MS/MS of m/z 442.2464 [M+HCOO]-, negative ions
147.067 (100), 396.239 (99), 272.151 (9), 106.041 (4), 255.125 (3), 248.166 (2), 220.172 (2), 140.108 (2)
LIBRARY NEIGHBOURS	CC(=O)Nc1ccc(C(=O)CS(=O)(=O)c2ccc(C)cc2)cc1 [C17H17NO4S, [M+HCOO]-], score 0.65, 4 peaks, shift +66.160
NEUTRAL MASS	397.2478
CANDIDATE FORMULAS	C22H31N5O2 (+1.1 ppm), C19H35ClF3N3 (+2.6 ppm), C14H35N7O4S (+2.7 ppm), C22H36FNO2S (+7.9 ppm); 34 CHNOPSFCl formulas within 10 ppm
FORMULA	C22H31N5O2
FRAGMENTS	396.239 C22H30N5O2-; 272.151 C14H18N5O-; 147.067 C7H7N4-
SMILES	Cc1n[nH]c2ncc(NC(=O)C3CCC(NC(=O)CC4CCCCC4)CC3)cc12
NAME	4-(2-cyclohexylacetamido)-N-{3-methyl-1H-pyrazolo[3,4-b]pyridin-5-yl}cyclohexane-1-carboxamide
INSTRUMENT	Bruker timsTOF Pro 2
COLLISION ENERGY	40 eV
CCS	215.8
